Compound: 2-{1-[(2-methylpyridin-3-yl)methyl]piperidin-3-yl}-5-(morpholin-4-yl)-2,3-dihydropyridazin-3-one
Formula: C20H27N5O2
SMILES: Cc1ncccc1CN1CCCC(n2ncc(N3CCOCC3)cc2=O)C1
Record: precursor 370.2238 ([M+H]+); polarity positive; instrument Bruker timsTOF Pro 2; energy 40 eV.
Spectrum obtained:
> 82.0665 : 2%
> 84.0820 : 9%
> 106.0660 : 71%
> 108.0818 : 5%
> 182.0932 : 11%
> 189.1394 : 100%
> 263.1508 : 6%
> 265.1666 : 3%
